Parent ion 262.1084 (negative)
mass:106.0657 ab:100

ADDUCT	[M-H]-
FORMULA	C14H17NO4
SMILES	Cc1cc(NC(=O)C2CCOCC2)ccc1C(=O)O
INSTRUMENT	Orbitrap ID-X
COLLISION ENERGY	NCE 60%
